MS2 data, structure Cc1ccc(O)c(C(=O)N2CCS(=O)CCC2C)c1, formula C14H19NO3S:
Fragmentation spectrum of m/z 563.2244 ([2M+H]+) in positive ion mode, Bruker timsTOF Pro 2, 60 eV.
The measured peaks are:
148.0797 (100, C6H14NOS+), 135.0444 (39, C8H7O2+), 130.0689 (19, C6H12NS+), 87.0274 (14, C4H7S+)
Ion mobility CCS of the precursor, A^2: 221.8
